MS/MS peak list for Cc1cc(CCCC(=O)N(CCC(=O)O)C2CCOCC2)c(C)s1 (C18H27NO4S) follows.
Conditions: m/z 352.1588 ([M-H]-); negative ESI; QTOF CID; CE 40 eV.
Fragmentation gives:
minor (<5%): [153.074, 250.125]
moderate (5-30%): [100.076, 154.088]
major (>30%): [112.078, 142.087, 172.098, 280.138]
CCS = 201.2
